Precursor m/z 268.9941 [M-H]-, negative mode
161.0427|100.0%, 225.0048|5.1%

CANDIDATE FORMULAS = C6H11ClN4O2S2 (+0.7 ppm), C11H10O4S2 (-2.5 ppm), C5H9F3O7S (-2.7 ppm), C9H4F2N4O2S (-3.4 ppm), C9H10ClF2O3P (-3.8 ppm); 21 CHNOPSFCl formulas within 5 ppm
FORMULA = C11H10O4S2
FRAGMENTS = 225.0048 C10H9O2S2-
GROUPS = carboxylic acid, sulfone, benzene ring, thiophene
SMILES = CS(=O)(=O)Cc1c(C(=O)O)sc2ccccc12
INSTRUMENT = Orbitrap ID-X
COLLISION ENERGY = NCE 15
